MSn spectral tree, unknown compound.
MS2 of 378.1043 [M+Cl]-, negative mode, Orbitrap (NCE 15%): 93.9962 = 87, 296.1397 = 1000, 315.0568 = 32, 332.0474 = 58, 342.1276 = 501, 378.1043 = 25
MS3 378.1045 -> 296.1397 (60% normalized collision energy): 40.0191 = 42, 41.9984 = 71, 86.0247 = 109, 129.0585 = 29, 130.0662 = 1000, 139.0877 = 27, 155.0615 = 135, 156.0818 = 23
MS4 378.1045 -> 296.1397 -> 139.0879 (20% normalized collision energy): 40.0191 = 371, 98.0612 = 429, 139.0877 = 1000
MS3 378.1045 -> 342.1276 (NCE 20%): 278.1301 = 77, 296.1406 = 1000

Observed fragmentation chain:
C18H21ClN3O2S- -(CH3ClS)-> C17H18N3O2- -(C10H7NO)-> C7H11N2O-
C18H21ClN3O2S- -(ClH)-> C18H20N3O2S-
- State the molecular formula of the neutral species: C18H21N3O2S
- Top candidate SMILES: Cc1cccc2cc(C(=O)N3CSCC3C(=O)NCC3CC3)[nH]c12
